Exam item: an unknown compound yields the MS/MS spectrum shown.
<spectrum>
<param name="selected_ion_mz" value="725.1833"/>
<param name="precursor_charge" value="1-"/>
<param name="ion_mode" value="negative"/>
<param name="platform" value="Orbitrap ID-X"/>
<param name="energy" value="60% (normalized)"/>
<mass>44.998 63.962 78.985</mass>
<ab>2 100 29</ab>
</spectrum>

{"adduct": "[M+HCOO]-", "formula": "C34H36N2O9S2", "smiles": "c1cccc(CS(=O)(=O)N(Cc2ccc(N(CC(=O)OC)S(C)(=O)=O)cc2)c2ccc(OCc3ccc(C)cc3)c(C(=O)OC)c2)c1", "name": "PTP1B-IN-2"}
